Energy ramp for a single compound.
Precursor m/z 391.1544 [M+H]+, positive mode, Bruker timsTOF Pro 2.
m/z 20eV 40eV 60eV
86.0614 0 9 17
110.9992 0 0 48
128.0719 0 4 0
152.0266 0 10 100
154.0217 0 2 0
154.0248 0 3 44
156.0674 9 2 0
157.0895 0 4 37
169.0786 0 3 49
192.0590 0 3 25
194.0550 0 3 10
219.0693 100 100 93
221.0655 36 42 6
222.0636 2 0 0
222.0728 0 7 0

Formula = C19H23ClN4O3
Smiles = CC(=O)N1CC(O)CC1C(=O)NC(C)c1cnn(-c2ccc(Cl)cc2)c1C
Name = (2S,4R)-1-acetyl-N-{1-[1-(4-chlorophenyl)-5-methyl-1H-pyrazol-4-yl]ethyl}-4-hydroxypyrrolidine-2-carboxamide
